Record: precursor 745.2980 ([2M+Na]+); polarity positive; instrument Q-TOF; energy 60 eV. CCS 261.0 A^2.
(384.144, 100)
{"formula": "C20H19N5O2", "precursor_ion": "C40H38N10NaO4+", "fragments": "384.144 C20H19N5NaO2+"}
